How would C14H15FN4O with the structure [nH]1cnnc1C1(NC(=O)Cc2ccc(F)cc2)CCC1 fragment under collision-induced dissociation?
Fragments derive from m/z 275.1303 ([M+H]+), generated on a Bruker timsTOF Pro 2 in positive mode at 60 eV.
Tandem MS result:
Strong [> 30 %] | 122.0716 [C6H8N3+],109.0451 [C7H6F+],107.0482,78.0338 [C5H4N+]
Medium [5–30 %] | 120.0556 [C6H6N3+],96.0554 [C4H6N3+],95.0605,83.0478 [C5H7O+],83.0289,82.0397 [C3H4N3+],80.0494 [C5H6N+],80.0369 [C4H4N2+]
Weak [≤ 5 %] | 110.0721,89.0384 [C7H5+],70.0400 [C2H4N3+],68.0498 [C4H6N+]
